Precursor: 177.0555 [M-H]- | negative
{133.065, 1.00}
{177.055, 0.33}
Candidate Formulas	C8H12F2S (0.0 ppm), C10H10O3 (-1.2 ppm), C5H11ClN4O (+3.6 ppm)
Formula	C10H10O3
Fragments	133.065 C9H9O-
Smiles	C(=O)(O)C1CCc2cccc(O)c21
Instrument	Orbitrap ID-X
Collision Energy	NCE 20%
